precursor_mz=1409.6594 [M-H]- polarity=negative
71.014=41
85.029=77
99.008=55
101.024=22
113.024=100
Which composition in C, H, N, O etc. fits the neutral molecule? C66H106O32. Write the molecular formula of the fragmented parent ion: C66H105O32-. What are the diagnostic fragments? 113.024 = hexuronic-acid or hexose ring fragment. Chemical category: Terpene glycosides. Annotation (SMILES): CC1OC(OC2C(C)OC(OC3C(OC(=O)C45CCC(C)(C)CC4C4=CCC6C7(C)CCC(OC8OC(C(=O)O)C(O)C(O)C8OC8OC(CO)C(O)C(OC9OC(C)C(O)C(O)C9O)C8O)C(C)(CO)C7CCC6(C)C4(C)CC5)OC(CO)C(O)C3O)C(O)C2O)C(O)C(O)C1O. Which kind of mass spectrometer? Orbitrap ID-X. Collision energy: NCE 20/45/60 merged.
